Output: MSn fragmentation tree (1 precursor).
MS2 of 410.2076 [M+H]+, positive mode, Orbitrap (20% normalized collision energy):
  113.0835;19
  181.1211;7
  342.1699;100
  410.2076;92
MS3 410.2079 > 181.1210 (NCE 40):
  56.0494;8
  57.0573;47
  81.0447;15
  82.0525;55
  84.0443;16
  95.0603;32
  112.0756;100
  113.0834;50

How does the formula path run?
C23H28N3O4+ -(C14H13O3)-> C9H15N3O+
Formula: C23H27N3O4
Name: N-[3-(1H-imidazol-1-yl)propyl]-2-[(4-methyl-6-oxo-7,8,9,10-tetrahydro-6H-benzo[c]chromen-3-yl)oxy]propanamide
Smiles: Cc1c(OC(C)C(=O)NCCCn2ccnc2)ccc2c3c(c(=O)oc12)CCCC3
